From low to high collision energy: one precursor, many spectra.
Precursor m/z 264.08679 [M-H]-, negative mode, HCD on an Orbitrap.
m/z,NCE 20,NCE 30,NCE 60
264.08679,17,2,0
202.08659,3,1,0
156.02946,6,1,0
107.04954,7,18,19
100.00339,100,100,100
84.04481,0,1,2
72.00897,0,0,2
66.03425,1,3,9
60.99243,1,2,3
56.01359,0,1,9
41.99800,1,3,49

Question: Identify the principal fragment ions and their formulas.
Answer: 100.00339 C3H2NO3-, 41.99800 CNO-
Question: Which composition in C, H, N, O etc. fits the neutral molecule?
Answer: C13H15NO5
Question: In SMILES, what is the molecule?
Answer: C1CN(C(=O)OCc2ccccc2)C(C(=O)O)C1O
